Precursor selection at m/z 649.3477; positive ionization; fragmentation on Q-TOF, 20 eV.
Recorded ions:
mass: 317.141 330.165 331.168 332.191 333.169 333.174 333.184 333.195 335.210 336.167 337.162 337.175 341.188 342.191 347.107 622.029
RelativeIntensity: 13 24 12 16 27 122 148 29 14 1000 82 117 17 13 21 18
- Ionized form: [2M+Na]+
- Molecular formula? C18H23N3O2
